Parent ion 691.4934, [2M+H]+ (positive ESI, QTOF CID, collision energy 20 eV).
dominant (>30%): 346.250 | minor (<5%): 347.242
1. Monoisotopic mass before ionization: 345.2416
2. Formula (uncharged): C20H31N3O2
3. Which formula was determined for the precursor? C40H63N6O4+
4. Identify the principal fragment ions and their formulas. 346.250 C20H32N3O2+
